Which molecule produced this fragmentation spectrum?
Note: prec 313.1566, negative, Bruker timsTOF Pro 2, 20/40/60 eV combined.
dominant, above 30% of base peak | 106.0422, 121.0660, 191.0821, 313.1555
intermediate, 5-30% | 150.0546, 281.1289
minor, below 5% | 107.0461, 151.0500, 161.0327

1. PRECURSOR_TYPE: [M-H]-
2. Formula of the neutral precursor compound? C18H22N2O3
3. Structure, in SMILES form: COc1ccccc1CC(C)(C)NC(=O)c1ccc(=O)n(C)c1
